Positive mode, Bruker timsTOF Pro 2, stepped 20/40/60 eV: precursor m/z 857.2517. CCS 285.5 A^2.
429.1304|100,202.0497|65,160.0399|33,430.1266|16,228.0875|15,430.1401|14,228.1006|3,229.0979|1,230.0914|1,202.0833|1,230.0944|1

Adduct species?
[2M+H]+
What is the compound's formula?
C22H16N6O4
Best-matching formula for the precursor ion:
C44H33N12O8+
Index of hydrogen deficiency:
18
Which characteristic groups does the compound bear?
amide; imide; benzene ring; pyrazole; pyrimidine
Any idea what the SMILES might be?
C(CN1C(=O)c2ccccc2C1=O)C(=O)Nc1ccc(-n2ncc3c(=O)[nH]cnc32)cc1
